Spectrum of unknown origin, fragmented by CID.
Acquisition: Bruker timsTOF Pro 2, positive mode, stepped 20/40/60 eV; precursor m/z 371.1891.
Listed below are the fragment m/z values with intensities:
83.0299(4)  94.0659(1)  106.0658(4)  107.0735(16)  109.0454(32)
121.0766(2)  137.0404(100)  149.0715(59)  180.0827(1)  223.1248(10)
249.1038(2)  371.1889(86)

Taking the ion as [M+H]+, the neutral mass is 371.1891 - 1.0073 = 370.1818 Da.
Elemental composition C20H23FN4O2 (+3.6 ppm, RDBE 11), picked from 62 formulas within 10 ppm.
The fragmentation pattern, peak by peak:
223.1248 C12H16FN2O+, loss of C8H8N2O
137.0404 C8H6FO+, loss of C12H18N4O
109.0454 C7H6F+, loss of C13H18N4O2; fluorobenzyl
Matched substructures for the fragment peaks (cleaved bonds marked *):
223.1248 *N1CCN(C(=O)c2ccc(C)c(F)c2)CC1
137.0404 *C(=O)c1ccc(C)c(F)c1
109.0454 *c1ccc(C)c(F)c1
We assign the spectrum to 4-(3-fluoro-4-methylbenzoyl)-N-[(3-methylpyridin-4-yl)methyl]piperazine-1-carboxamide, formula C20H23FN4O2, SMILES Cc1ccc(C(=O)N2CCN(C(=O)NCc3ccncc3C)CC2)cc1F.
